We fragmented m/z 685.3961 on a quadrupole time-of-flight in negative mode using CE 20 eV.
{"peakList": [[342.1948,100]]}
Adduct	[2M-H]-
Formula	C18H25N5O2
Fragments	342.1948 C18H24N5O2-
